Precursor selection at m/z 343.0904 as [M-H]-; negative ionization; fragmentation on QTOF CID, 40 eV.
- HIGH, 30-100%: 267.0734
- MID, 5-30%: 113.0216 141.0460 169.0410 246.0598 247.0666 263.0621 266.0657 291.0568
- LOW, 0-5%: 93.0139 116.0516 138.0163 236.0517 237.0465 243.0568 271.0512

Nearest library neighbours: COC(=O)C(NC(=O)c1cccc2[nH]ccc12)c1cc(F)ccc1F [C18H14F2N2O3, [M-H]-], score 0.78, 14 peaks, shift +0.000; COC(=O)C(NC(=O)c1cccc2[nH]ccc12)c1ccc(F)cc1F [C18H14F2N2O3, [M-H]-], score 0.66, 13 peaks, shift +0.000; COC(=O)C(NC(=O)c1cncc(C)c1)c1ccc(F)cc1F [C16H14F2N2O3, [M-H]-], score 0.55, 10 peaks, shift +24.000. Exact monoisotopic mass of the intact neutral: 344.0972. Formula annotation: C18H14F2N2O3. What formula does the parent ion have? C18H13F2N2O3-. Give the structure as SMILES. COC(=O)C(NC(=O)c1cccc2cc[nH]c12)c1ccc(F)cc1F.
